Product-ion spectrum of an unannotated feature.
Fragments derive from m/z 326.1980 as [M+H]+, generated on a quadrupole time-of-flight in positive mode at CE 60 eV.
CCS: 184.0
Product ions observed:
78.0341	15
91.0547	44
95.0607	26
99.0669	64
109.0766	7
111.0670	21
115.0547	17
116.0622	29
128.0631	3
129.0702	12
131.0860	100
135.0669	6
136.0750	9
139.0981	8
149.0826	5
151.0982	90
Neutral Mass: 325.1903
Precursor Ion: C18H24N5O+
Fragments: 151.0982 C7H11N4+; 131.0860 C10H11+; 116.0622 C9H8+; 99.0669 C3H7N4+; 91.0547 C7H7+
Diagnostic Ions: 91.0547 = benzyl/tropylium
Formula: C18H23N5O
Rdbe: 10
Groups: amide, aniline nitrogen, benzene ring, pyrrolidine
Smiles: Cn1nc(C2CCCN2C(=O)Cc2ccc3c(c2)CCC3)nc1N
